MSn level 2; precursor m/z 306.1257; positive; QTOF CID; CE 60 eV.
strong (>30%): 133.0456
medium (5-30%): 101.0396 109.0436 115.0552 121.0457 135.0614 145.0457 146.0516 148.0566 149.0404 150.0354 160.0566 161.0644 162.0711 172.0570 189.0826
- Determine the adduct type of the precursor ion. [M+H]+
- Precursor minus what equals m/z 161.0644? C5H9N2O3
- Identify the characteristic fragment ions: 109.0436 = fluorobenzyl
- What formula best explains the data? C15H16FN3O3
- Structure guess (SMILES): O=C1NC2=C(C(=O)N(CCCO)C2)C(c2cccc(F)c2)N1
